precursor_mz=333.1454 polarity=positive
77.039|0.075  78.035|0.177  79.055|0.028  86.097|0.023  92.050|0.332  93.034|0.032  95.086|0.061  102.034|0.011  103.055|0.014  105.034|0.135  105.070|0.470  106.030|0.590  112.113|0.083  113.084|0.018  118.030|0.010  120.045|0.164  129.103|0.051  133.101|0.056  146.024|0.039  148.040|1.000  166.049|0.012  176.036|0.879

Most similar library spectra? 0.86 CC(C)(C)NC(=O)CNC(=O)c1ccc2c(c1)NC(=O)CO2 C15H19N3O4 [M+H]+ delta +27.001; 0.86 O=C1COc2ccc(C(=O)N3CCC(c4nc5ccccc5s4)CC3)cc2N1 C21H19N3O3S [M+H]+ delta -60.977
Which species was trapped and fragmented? [M+H]+
Candidate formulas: C10H26ClN4O4P (+0.3 ppm), C17H20N2O5 (+2.7 ppm), C18H21FN2OS (+6.8 ppm); 58 CHNOPSFCl formulas within 10 ppm
Candidate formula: C17H20N2O5
Is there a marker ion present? 105.034 = benzoyl, 77.039 = phenyl
Molecule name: 4-methyl-1-(3-oxo-3,4-dihydro-2H-1,4-benzoxazine-6-amido)cyclohexane-1-carboxylic acid
Connectivity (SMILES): CC1CCC(NC(=O)c2ccc3c(c2)NC(=O)CO3)(C(=O)O)CC1
MS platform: Bruker timsTOF Pro 2
CE: 60 eV
CCS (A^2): 180.3
